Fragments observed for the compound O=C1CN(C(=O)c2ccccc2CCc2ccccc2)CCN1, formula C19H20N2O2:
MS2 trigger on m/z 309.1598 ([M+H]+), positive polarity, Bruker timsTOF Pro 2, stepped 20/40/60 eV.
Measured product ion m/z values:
{(77.0392, 6) = C6H5+;(91.0548, 10) = C7H7+;(103.0549, 100) = C8H7+;(131.0497, 47) = C9H7O+;(165.0705, 8);(166.0777, 6);(191.0861, 9) = C15H11+;(194.0735, 5);(209.0965, 92) = C15H13O+;(252.1388, 18) = C17H18NO+;(281.1658, 14) = C18H21N2O+;(309.1602, 71) = C19H21N2O2+}
Collision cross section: 169.5
